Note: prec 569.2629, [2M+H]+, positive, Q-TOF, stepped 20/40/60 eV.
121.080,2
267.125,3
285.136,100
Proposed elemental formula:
C15H16N4O2
Which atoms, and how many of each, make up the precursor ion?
C30H33N8O4+
Output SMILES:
NC(=O)c1ccc(NC(=O)C2CCc3nccn3C2)cc1
